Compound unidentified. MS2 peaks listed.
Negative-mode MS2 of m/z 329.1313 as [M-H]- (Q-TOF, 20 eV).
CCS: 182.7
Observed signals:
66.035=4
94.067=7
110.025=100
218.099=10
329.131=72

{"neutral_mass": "330.1380", "precursor_ion": "C18H18FN2O3-", "fragments": "218.099 C13H13FNO-, 110.025 C5H4NO2-, 66.035 C4H4N-", "formula": "C18H19FN2O3", "rdbe": "10", "groups": "amide; benzene ring; furan; aryl fluoride", "smiles": "C(N)(=O)c1ccc(C(=O)NC(c2ccc(F)cc2)C2CCCC2)o1", "name": "N2-[cyclopentyl(4-fluorophenyl)methyl]furan-2,5-dicarboxamide"}
